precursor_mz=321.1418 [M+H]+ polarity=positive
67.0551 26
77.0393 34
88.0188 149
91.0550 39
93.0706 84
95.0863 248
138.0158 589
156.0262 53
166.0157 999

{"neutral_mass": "320.1336", "formula": "C17H18F2N2O2", "precursor_ion": "C17H19F2N2O2+", "rdbe": "9", "groups": "amide; nitrile; benzene ring; morpholine; aryl fluoride", "smiles": "N#Cc1c(F)cc(C(=O)N2CCOC3(CCCCC3)C2)cc1F", "instrument": "Bruker timsTOF Pro 2", "collision_energy": "60 eV", "ccs": "176.7"}
